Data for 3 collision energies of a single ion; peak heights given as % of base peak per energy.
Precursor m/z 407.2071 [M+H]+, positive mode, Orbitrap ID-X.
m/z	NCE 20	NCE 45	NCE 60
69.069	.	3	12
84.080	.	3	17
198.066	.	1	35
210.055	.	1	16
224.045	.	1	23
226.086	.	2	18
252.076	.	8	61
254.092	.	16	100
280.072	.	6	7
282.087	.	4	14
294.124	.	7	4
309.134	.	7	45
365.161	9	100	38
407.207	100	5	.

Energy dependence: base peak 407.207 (C23H27N4O3+) at low CE -> 254.092 (C14H12N3O2+) at high CE.
Annotate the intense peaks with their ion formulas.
365.161 C20H21N4O3+; 309.134 C17H17N4O2+; 282.087 C15H12N3O3+; 254.092 C14H12N3O2+; 252.076 C14H10N3O2+; 198.066 C11H8N3O+; 84.080 C5H10N+; 69.069 C5H9+
Which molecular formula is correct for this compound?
C23H26N4O3
What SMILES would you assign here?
C(=O)(c1cc(-c2ccc3c(c2)OCCO3)nc2c1cnn2C(C)C)N1CCC(C)C1
